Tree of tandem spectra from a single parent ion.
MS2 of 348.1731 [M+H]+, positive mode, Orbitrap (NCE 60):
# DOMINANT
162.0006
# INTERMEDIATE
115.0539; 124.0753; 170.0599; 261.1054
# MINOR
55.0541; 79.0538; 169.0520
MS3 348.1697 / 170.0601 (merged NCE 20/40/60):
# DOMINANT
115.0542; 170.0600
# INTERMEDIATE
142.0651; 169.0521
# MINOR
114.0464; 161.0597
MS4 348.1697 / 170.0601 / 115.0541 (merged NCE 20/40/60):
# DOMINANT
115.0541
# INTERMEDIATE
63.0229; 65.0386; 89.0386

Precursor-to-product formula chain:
C18H26N3O2S+, minus C7H18N2OS gives C11H8NO+, minus C2HNO gives C9H7+
{"formula": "C18H25N3O2S", "name": "N-[4-(1-azepanylcarbonyl)phenyl]-N'-isobutyrylthiourea", "smiles": "c1cc(C(=O)N2CCCCCC2)ccc1NC(=S)NC(=O)C(C)C"}
